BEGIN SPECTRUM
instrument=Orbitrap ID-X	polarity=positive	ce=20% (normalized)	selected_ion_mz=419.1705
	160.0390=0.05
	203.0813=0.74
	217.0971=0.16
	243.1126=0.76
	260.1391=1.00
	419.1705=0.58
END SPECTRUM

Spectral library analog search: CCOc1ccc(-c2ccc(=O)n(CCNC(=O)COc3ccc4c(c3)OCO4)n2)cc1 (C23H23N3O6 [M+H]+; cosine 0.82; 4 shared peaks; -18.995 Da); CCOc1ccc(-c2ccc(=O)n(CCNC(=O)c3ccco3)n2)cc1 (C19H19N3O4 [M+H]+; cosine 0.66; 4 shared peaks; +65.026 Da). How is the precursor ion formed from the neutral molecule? [M+H]+. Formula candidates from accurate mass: C23H22N4O4 (-2.1 ppm), C14H30N2O10S (+2.6 ppm), C15H29ClF2N4O3S (+3.7 ppm); 83 CHNOPSFCl formulas within 5 ppm. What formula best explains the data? C23H22N4O4. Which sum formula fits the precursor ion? C23H23N4O4+. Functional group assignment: amide, benzene ring. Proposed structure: CCOc1ccc(-c2ccc(=O)n(CCNC(=O)Cc3noc4ccccc34)n2)cc1.
